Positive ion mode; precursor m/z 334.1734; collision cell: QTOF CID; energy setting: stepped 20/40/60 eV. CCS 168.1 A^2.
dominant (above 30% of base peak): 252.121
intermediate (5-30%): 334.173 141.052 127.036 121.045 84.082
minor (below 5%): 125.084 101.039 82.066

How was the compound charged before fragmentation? [M+H]+
Anyone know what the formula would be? C18H21F2N3O
Tentative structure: Cc1nccn1CC1CCCN1C(=O)CCc1cc(F)ccc1F
